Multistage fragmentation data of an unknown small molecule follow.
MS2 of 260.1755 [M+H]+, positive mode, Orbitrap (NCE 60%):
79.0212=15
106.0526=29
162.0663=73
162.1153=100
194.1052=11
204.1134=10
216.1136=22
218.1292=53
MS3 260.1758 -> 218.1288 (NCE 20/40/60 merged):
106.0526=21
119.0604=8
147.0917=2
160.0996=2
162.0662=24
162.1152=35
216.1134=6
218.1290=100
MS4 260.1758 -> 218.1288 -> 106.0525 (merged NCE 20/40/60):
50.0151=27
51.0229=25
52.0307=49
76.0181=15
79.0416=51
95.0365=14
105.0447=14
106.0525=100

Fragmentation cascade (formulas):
C15H22N3O+ -(C3H6)-> C12H16N3O+ -(C6H10NO)-> C6H6N2+
1. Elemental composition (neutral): C15H21N3O
2. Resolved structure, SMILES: N1(c2cc(C(=O)N3CC(C)C3)ccn2)CCC(C)C1
